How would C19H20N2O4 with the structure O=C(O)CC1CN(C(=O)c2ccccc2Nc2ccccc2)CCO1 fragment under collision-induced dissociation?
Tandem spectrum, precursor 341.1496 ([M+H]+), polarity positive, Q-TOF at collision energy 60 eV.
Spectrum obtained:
strong (>30%): 167.073 196.076
medium (5-30%): 178.065 195.068
weak (<5%): 166.067
Collision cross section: 174.3
